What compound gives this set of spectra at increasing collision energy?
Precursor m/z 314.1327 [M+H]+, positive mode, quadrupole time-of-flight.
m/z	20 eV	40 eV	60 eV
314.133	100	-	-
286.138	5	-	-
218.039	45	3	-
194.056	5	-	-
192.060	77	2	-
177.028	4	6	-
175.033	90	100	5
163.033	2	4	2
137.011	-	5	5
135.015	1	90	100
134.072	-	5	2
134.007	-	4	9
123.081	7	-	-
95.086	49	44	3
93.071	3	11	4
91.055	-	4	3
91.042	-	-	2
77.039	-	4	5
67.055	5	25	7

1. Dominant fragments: 218.039 C10H8N3OS+; 192.060 C9H10N3S+; 175.033 C9H7N2S+; 95.086 C7H11+; 93.071 C7H9+; 67.055 C5H7+
2. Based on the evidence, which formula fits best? C17H19N3OS
3. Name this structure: 2,2-dicyclopropyl-N-{[4-(pyridin-2-yl)-1,3-thiazol-2-yl]methyl}acetamide
4. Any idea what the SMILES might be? C1(C(C(=O)NCc2nc(-c3ccccn3)cs2)C2CC2)CC1
